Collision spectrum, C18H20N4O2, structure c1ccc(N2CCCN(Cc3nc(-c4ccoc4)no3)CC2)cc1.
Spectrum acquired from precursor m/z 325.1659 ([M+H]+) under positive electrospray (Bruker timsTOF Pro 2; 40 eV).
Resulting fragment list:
strong (>30%): 132.0811 [C9H10N+] 146.0968 [C10H12N+] 189.1389 [C12H17N2+]
medium (5-30%): 158.0968 [C11H12N+] 144.0813 [C10H10N+] 84.0813 [C5H10N+] 104.0499 [C7H6N+] 120.0811 [C8H10N+] 106.0655 [C7H8N+] 174.1156 [C11H14N2+] 161.1079 [C10H13N2+]
